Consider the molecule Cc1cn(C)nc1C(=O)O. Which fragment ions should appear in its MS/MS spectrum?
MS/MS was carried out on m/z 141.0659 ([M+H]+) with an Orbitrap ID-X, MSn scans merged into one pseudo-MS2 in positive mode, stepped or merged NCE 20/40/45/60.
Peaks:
- Major (> 30 %): 123.0553 [C6H7N2O+]	141.0662 [C6H9N2O2+]
- Moderate (5–30 %): 42.0337	54.0337	68.0492
- Minor (≤ 5 %): 95.0602 [C5H7N2+]
